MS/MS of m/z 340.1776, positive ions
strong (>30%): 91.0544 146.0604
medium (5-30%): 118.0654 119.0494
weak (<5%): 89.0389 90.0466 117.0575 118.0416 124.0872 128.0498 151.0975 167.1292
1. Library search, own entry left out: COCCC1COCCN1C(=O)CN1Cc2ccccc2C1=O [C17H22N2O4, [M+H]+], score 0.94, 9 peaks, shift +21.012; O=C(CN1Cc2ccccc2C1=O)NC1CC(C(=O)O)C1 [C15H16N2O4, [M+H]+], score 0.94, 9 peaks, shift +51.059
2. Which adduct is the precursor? [M+H]+
3. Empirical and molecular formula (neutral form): C18H21N5O2
4. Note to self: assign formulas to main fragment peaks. 167.1292 C8H15N4+; 146.0604 C9H8NO+; 128.0498 C9H6N+; 124.0872 C6H10N3+; 119.0494 C8H7O+; 118.0654 C8H8N+; 118.0416 C6H4N3+; 91.0544 C7H7+
5. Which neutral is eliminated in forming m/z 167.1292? C10H7NO2
6. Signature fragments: 91.0544 = benzyl/tropylium
7. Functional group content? amide, lactam, benzene ring
8. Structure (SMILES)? CC(C)c1nnc2n1CCN(C(=O)CN1Cc3ccccc3C1=O)C2
9. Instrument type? Bruker timsTOF Pro 2
10. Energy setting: 60 eV
11. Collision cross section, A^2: 177.0
